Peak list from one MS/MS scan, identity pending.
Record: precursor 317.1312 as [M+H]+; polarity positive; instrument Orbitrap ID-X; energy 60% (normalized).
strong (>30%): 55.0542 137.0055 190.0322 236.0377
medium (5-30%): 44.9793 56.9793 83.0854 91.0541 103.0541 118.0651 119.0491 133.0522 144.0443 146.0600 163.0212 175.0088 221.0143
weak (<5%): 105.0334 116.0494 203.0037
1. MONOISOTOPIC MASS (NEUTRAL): 316.1245
2. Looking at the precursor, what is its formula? C17H21N2O2S+
3. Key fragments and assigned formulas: 190.0322 C10H8NOS+, 175.0088 C9H5NOS+, 91.0541 C7H7+, 83.0854 C6H11+, 55.0542 C4H7+
4. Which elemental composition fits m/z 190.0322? C10H8NOS+
5. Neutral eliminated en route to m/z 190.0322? C7H13NO
6. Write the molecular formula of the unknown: C17H20N2O2S
7. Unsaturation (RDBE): 9
8. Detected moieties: amide, methoxy, benzene ring, thiazole
9. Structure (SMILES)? COc1ccccc1-c1nc(C(=O)NC2CCCCC2)cs1
